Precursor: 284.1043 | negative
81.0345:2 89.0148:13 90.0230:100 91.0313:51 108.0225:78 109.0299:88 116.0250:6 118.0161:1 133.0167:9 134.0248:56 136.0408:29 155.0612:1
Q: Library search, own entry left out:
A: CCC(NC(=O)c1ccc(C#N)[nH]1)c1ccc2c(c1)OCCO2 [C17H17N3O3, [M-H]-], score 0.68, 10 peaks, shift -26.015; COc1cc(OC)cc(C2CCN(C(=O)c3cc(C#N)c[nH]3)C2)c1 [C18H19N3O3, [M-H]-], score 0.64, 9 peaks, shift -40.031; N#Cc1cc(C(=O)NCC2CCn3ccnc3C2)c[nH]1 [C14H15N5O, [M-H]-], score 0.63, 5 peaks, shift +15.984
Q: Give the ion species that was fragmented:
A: [M-H]-
Q: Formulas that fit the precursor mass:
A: C15H15N3O3 (+0.8 ppm), C12H16FN3O4 (-3.2 ppm), C8H20FN5OS2 (+7.9 ppm), C15H15F4N (-8.7 ppm); 29 CHNOPSFCl formulas within 10 ppm
Q: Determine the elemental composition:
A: C15H15N3O3
Q: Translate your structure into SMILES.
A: COc1ccc(OC)c(CNC(=O)c2cc(C#N)c[nH]2)c1
Q: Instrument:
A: Bruker timsTOF Pro 2
Q: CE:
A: 60 eV
Q: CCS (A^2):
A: 169.3
